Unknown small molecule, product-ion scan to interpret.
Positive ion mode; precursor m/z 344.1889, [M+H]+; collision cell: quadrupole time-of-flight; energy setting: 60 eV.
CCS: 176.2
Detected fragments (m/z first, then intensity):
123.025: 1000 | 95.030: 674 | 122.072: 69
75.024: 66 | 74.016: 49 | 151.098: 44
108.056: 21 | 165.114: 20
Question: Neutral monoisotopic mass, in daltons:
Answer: 343.1808
Question: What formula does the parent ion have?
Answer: C18H23FN5O+
Question: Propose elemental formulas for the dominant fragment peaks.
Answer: 151.098 C7H11N4+, 123.025 C7H4FO+, 95.030 C6H4F+
Question: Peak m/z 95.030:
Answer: C6H4F+
Question: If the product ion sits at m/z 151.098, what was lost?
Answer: C11H12FNO
Question: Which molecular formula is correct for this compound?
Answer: C18H22FN5O
Question: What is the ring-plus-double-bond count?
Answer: 10
Question: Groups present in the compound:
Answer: amide; aniline nitrogen; benzene ring; pyrimidine; aryl fluoride
Question: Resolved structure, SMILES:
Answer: CN(C)c1nccc(N2CCCN(C(=O)c3ccc(F)cc3)CC2)n1
